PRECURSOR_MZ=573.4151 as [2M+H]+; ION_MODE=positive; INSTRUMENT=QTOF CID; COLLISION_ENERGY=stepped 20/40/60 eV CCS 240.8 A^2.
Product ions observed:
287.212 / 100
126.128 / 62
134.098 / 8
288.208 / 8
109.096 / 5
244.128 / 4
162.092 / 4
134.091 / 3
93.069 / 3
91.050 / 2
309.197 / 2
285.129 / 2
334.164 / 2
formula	C18H26N2O
fragments	287.212 C18H27N2O+, 162.092 C10H12NO+, 134.098 C9H12N+, 126.128 C8H16N+
rdbe	7
smiles	NC(CC1CCCCC1)C(=O)NC1CC1c1ccccc1
